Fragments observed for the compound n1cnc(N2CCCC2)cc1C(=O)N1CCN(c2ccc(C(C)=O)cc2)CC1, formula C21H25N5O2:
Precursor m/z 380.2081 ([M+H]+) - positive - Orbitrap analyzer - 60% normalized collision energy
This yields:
108.0442 7; 121.0758 100; 175.0978 13; 215.1292 5; 219.1241 59; 245.1398 2; 337.1661 4; 362.1972 3
